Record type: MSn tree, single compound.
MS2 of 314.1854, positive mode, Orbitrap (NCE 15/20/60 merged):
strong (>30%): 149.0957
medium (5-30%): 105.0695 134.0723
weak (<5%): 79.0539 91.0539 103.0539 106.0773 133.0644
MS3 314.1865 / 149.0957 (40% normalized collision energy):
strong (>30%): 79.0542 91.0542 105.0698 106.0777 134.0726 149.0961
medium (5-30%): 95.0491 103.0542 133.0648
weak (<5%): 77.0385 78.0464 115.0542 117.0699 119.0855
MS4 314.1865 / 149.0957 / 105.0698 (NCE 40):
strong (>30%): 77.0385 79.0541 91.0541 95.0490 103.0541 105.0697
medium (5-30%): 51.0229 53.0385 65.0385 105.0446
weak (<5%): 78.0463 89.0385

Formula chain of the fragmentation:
C18H24N3O2+, minus C8H11N3O gives C10H13O+, minus C2H4O gives C8H9+
ADDUCT: [M+H]+
FORMULA: C18H23N3O2
SMILES: COc1c(C)cc(CN(C)C(=O)c2n[nH]c3c2CCC3)cc1C
